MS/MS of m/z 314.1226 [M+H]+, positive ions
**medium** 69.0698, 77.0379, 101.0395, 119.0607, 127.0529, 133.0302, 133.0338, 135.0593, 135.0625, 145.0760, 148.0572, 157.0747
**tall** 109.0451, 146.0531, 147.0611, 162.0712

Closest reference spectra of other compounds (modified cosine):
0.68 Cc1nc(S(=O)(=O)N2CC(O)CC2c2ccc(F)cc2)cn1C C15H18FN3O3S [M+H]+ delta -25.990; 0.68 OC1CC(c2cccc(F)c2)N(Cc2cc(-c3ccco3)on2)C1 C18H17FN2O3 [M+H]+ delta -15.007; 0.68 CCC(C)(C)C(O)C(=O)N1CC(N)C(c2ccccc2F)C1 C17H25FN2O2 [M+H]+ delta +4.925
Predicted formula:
C15H20FNO3S
Give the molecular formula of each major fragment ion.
162.0712 C10H9FN+; 147.0611 C10H8F+; 146.0531 C10H7F+; 133.0338 C5H9O2S+; 109.0451 C7H6F+
Are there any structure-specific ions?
109.0451 = fluorobenzyl; 77.0379 = phenyl
Elucidated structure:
N1(CC2CCS(=O)(=O)C2)CC(O)CC1c1ccc(F)cc1
Common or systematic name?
3-{[2-(4-fluorophenyl)-4-hydroxypyrrolidin-1-yl]methyl}-1lambda6-thiolane-1,1-dione
Instrument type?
Bruker timsTOF Pro 2
Collision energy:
60 eV
CCS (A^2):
166.4
